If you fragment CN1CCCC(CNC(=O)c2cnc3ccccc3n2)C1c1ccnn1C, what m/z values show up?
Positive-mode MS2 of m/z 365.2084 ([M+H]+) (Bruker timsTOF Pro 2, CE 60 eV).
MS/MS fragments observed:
[94.066, 0.088][C6H8N+] [95.061, 0.208][C5H7N2+] [96.081, 0.061][C6H10N+] [102.034, 0.246][C7H4N+] [110.097, 0.486][C7H12N+] [129.045, 1.000][C8H5N2+] [133.076, 0.070][C8H9N2+] [149.108, 0.064][C9H13N2+]
